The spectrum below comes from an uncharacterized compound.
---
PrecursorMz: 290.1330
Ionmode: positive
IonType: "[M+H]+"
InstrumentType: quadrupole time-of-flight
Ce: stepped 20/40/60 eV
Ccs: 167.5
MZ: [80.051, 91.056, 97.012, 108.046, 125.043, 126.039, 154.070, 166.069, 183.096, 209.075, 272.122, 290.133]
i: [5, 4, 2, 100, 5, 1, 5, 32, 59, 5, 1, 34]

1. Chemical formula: C15H19N3OS
2. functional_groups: amide; thiazole
3. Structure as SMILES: Cc1nc2c(s1)CCCC2CNC(=O)c1cc[nH]c1C
